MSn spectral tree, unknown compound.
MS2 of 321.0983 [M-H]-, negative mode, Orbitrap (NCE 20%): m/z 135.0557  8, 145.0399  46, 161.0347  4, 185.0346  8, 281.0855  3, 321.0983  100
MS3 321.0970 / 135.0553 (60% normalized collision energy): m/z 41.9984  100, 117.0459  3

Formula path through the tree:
C17H13N4O3-, minus C10H6N2O2 gives C7H7N2O-
State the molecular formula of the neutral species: C17H14N4O3. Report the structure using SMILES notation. O=C(Cn1cnc2ccccc2c1=O)NNC(=O)c1ccccc1. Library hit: N'-[2-(4-oxoquinazolin-3-yl)acetyl]benzohydrazide.
